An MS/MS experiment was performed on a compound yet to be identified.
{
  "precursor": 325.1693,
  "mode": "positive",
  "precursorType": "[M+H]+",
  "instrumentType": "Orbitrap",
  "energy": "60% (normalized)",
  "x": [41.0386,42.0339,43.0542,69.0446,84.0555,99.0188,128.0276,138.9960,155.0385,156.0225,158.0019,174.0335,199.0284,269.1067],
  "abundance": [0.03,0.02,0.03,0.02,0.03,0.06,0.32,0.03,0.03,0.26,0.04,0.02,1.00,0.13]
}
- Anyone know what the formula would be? C15H24N4O2S
- Assigned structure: CCCCCn1c(SC(C)CC)nc2c1c(=O)[nH]c(=O)n2C
